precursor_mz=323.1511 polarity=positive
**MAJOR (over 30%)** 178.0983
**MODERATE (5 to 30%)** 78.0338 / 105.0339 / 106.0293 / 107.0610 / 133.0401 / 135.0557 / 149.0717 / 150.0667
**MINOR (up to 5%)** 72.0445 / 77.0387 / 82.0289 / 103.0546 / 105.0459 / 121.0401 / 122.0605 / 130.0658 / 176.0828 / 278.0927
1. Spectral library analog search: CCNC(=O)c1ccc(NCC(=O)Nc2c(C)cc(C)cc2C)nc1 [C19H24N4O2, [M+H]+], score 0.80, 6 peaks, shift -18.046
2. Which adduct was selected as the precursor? [M+H]+
3. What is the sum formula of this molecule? C18H18N4O2
4. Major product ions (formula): 178.0983 C9H12N3O+, 149.0717 C8H9N2O+, 135.0557 C7H7N2O+, 133.0401 C7H5N2O+, 107.0610 C6H7N2+
5. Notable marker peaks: 77.0387 = phenyl
6. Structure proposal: CCNC(=O)c1ccc(NCc2cc(-c3ccccc3)on2)nc1
7. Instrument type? Bruker timsTOF Pro 2
8. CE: 40 eV
9. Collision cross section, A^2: 185.8
